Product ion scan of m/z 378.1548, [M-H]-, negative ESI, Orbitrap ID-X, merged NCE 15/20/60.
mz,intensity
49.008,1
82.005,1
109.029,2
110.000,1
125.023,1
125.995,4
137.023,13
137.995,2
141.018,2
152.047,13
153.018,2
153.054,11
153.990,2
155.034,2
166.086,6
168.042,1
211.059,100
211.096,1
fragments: 211.059 C10H11O5-, 166.086 C9H12NO2-, 153.054 C8H9O3-, 152.047 C8H8O3-, 137.023 C7H5O3-
formula: C19H25NO7
smiles: C12CCC(CC(OC(=O)c3cc(OC)c(OC)c(OC)c3)(C(=O)O)C1)N2C
